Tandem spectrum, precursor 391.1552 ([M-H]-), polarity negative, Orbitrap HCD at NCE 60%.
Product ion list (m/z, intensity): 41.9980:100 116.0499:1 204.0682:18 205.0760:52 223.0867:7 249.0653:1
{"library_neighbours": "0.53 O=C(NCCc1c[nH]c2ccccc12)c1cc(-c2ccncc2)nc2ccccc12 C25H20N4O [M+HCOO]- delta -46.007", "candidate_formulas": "C20H20F4N4 (+0.2 ppm), C15H30ClFO8 (+2.9 ppm), C25H20N4O (-3.1 ppm); 62 CHNOPSFCl formulas within 5 ppm", "formula": "C25H20N4O", "diagnostic_ions": "41.9980 = cyanate", "smiles": "O=C(NCCc1c[nH]c2ccccc12)c1cc(-c2cccnc2)nc2ccccc12"}
